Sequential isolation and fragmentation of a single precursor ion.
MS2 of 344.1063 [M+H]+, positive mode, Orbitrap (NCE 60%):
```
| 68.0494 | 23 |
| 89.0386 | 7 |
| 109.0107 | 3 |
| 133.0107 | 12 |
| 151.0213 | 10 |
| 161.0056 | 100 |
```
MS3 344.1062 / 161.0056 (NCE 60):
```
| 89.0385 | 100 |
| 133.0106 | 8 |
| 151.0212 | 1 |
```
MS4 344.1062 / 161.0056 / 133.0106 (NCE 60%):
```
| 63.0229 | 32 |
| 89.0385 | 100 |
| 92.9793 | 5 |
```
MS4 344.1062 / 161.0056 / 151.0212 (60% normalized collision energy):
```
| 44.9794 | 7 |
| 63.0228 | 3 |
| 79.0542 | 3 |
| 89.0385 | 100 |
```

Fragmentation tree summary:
C17H18N3O3S+, minus C8H13N3O2 gives C9H5OS+, minus CO gives C8H5S+
Neutral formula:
C17H17N3O3S
What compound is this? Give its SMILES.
s1cc(C(=O)N2CC(O)CC2c2nnc(CC)o2)c2ccccc12
